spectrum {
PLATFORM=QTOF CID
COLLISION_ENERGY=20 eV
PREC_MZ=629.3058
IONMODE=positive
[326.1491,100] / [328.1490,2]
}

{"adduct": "[2M+Na]+", "formula": "C16H21N3O3"}
